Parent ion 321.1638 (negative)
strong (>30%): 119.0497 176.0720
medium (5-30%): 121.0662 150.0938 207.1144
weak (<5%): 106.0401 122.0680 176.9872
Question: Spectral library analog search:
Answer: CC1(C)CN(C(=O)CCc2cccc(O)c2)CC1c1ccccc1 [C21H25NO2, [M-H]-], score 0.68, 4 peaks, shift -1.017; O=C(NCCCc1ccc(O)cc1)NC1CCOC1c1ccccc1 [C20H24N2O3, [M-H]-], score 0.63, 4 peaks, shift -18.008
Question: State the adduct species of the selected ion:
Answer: [M-H]-
Question: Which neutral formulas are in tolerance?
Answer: C17H26N2O2S (-1.3 ppm), C14H27FN2O3S (-4.9 ppm), C15H25F3N2S (+6.3 ppm), C14H25ClF2N4 (-7.8 ppm), C20H22N2O2 (+9.2 ppm); 29 CHNOPSFCl formulas within 10 ppm
Question: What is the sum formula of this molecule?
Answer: C17H26N2O2S
Question: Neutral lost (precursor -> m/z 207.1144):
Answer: C6H10S
Question: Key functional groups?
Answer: phenol, urea, thioether, benzene ring
Question: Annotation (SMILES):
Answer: CSC1CCC(N(C)C(=O)NCCCc2ccc(O)cc2)C1
Question: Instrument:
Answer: Bruker timsTOF Pro 2
Question: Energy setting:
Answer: 40 eV
Question: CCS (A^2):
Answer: 196.1
